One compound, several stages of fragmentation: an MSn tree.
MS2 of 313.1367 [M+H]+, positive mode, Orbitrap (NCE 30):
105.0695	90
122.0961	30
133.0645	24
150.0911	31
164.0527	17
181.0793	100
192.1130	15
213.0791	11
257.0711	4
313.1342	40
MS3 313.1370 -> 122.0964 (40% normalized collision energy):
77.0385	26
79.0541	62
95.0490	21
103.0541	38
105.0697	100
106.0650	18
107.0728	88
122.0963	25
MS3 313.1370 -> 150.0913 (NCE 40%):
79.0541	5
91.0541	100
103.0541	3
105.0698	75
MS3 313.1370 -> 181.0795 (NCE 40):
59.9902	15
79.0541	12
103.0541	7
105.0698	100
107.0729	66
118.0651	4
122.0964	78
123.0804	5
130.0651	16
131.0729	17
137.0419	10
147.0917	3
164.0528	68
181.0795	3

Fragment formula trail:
C18H21N2OS+ -(C10H9NOS)-> C8H12N+
C18H21N2OS+ -(C9H8O)-> C9H13N2S+
FORMULA: C18H20N2OS
SMILES: Cc1cccc(NC(S)=NC(=O)CCc2ccccc2)c1C
